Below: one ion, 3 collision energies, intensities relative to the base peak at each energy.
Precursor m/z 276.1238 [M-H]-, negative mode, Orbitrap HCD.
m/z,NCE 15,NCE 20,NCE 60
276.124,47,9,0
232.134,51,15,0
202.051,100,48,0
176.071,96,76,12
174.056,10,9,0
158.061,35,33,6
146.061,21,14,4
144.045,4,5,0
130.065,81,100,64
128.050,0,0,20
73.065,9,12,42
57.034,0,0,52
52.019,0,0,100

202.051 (C11H8NO3-) dominates at low energy and 52.019 (C3H2N-) at high energy.
Fragments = 232.134 C14H18NO2-, 202.051 C11H8NO3-, 176.071 C10H10NO2-, 158.061 C10H8NO-, 146.061 C9H8NO-, 130.065 C9H8N-, 128.050 C9H6N-, 73.065 C4H9O-
Formula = C15H19NO4
Smiles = C1CC(C(=O)O)N(C(=O)OC(C)(C)C)c2ccccc21
